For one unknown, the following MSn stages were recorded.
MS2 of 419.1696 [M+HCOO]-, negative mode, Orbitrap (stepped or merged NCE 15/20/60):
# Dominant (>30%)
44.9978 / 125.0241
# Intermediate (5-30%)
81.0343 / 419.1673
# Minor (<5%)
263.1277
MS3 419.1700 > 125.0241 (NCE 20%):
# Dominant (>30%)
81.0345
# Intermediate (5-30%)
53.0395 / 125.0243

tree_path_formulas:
C22H27O8- -(C16H22O5)-> C6H5O3-
1. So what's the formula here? C21H26O6
2. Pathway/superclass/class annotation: Terpenoids / Sesquiterpenoids
3. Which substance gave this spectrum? Ustusolate e
4. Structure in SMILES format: CC1(C)CCCC2(C)C1C(OC(=O)C=CC=CC=O)C=C1COC(=O)C12O
5. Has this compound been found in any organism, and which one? Aspergillus ustus
